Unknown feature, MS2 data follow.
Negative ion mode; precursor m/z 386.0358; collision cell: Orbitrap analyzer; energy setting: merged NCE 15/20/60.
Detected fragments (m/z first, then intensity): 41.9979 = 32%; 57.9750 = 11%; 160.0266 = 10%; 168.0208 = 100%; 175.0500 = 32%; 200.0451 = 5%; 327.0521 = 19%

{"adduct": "[M-H]-", "neutral_mass": "387.0444", "fragments": "175.0500 C9H7N2O2-, 57.9750 CNS-, 41.9979 CNO-", "formula": "C18H14ClN3O3S", "groups": "amide, imide, aniline nitrogen, benzene ring, aryl chloride", "smiles": "Cc1ccc(C(=O)NC(=S)Nc2ccc3c(c2)C(=O)N(C)C3=O)cc1Cl"}
